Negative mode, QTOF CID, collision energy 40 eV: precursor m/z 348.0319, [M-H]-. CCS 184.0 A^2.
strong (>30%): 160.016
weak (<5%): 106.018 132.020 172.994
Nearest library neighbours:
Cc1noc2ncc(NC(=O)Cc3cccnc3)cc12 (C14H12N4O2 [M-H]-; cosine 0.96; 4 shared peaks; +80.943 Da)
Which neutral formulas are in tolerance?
C12H5F6N5O (-1.9 ppm), C16H13Cl2N3O2 (+2.0 ppm), C9H7ClF3N9O (-6.4 ppm), C10H7F4N7OS (+6.5 ppm), C14H14F3NO2S2 (-7.5 ppm); 118 CHNOPSFCl formulas within 10 ppm
Formula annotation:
C16H13Cl2N3O2
For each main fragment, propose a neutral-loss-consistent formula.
160.016 C7H2N3O2-; 132.020 C6H2N3O-
Which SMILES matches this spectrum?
C(C)(C(=O)Nc1cnc2onc(C)c2c1)c1ccc(Cl)c(Cl)c1
